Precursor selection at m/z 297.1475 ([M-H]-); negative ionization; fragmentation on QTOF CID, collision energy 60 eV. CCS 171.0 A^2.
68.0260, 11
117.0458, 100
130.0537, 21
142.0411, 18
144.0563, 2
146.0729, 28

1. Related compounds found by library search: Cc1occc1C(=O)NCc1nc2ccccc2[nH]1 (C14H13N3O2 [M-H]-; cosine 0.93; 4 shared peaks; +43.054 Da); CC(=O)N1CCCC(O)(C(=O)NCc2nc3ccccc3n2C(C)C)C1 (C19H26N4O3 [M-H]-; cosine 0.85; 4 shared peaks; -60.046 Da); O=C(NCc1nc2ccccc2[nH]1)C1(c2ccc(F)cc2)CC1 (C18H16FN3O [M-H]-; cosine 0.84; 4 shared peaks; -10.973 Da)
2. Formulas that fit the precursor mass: C15H18N6O (+1.9 ppm), C14H22F4O2 (-2.7 ppm), C14H22N2O5 (+6.4 ppm), C11H24ClFN4O2 (-8.1 ppm), C8H23N6O4P (+9.8 ppm); 29 CHNOPSFCl formulas within 10 ppm
3. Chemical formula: C15H18N6O
4. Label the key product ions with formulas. 146.0729 C8H8N3-; 142.0411 C8H4N3-; 130.0537 C8H6N2-; 117.0458 C7H5N2-; 68.0260 C2H2N3-
5. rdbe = 10
6. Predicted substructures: amide; benzene ring; imidazole
7. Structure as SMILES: CC(C)n1c(CNC(=O)Cn2cncn2)nc2ccccc21
